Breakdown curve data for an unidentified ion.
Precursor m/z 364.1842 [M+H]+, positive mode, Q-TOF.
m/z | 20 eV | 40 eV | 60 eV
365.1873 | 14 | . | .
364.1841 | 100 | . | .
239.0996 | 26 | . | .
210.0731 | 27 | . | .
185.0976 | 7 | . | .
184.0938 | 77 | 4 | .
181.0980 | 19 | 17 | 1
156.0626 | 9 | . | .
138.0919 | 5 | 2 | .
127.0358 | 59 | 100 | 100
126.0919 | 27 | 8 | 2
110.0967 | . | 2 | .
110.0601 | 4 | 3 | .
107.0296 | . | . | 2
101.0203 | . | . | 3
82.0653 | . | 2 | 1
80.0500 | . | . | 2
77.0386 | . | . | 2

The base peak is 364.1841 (C19H24F2N3O2+) when the collision energy is low and 127.0358 (C7H5F2+) when it is high.
Fragment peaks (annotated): 239.0996 C12H13F2N2O+, 210.0731 C11H10F2NO+, 184.0938 C10H12F2N+, 181.0980 C9H13N2O2+, 127.0358 C7H5F2+, 126.0919 C7H12NO+
Predicted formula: C19H23F2N3O2
Structure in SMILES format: CCc1noc(CC)c1CNC(=O)N(Cc1c(F)cccc1F)C1CC1
